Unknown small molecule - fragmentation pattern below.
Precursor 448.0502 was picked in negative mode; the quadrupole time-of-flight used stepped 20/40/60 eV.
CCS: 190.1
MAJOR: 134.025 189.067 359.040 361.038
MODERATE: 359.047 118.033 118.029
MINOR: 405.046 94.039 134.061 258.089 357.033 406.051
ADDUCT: [M+HCOO]-
PRECURSOR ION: C19H19BrN3O5-
FRAGMENTS: 359.040 C17H16BrN2O2-, 189.067 C10H9N2O2-, 134.025 C7H4NO2-, 118.029 C7H4NO-
FORMULA: C18H18BrN3O3
RDBE: 11
GROUPS: amide, tertiary amine, benzene ring, aryl bromide
SMILES: NC(=O)CN(CCn1c(=O)oc2ccccc21)Cc1ccc(Br)cc1
